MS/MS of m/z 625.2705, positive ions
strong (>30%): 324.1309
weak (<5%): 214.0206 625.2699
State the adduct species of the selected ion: [2M+Na]+. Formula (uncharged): C14H18F3N3O. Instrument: Bruker timsTOF Pro 2. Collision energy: stepped 20/40/60 eV. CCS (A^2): 244.1.
